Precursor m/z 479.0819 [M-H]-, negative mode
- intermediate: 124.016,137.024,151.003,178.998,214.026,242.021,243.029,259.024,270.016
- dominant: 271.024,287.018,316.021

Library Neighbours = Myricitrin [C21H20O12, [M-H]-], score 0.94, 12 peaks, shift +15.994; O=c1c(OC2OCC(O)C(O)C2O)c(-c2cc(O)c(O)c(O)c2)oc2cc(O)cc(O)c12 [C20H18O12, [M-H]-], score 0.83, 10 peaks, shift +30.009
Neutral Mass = 480.0904
Formula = C21H20O13
Fragments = 316.021 C15H8O8-; 287.018 C14H7O7-; 271.024 C14H7O6-
Class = Phenylpropanoids and polyketides > Flavonoids > Flavonoid glycosides
Np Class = Shikimates and Phenylpropanoids / Flavonoids / Flavonols
Name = myricetin-3-O-hexoside
Smiles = O=c1c(OC2OC(CO)C(O)C(O)C2O)c(-c2cc(O)c(O)c(O)c2)oc2cc(O)cc(O)c12
Reported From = Betula pubescens, Betula pendula, Vitis vinifera and others
Instrument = Orbitrap ID-X
Collision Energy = NCE 60%
